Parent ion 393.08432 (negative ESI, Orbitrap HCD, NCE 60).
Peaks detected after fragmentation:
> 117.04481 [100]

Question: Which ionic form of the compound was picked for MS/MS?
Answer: [M-H]-
Question: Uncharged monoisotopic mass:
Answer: 394.0913
Question: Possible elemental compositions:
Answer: C19H14N4O6 (+0.7 ppm), C10H22ClF2N6O2PS (-0.8 ppm), C15H18F3N2O5P (+2.7 ppm), C22H13F3N2O2 (-3.3 ppm), C11H18F4N4O5S (-4.6 ppm); 93 CHNOPSFCl formulas within 5 ppm
Question: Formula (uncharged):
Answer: C19H14N4O6
Question: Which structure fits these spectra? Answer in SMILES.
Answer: c1(Nc2nc(Nc3ccccc3C(=O)O)cc(C(=O)O)n2)ccccc1C(=O)O
